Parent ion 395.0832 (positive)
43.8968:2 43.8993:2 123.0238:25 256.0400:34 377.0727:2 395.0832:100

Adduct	[M+H]+
Neutral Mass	394.0763
Candidate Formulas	C19H14F4N2OS (-0.9 ppm), C10H17F3N4O7S (-2.7 ppm), C27H10N2O2 (+4.3 ppm); 104 CHNOPSFCl formulas within 5 ppm
Formula	C19H14F4N2OS
Groups	amide, benzene ring, thiazole, trifluoromethyl, aryl fluoride
Smiles	O=C(NCCc1csc(-c2ccc(C(F)(F)F)cc2)n1)c1ccc(F)cc1
Instrument	Orbitrap ID-X
Collision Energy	20% (normalized)
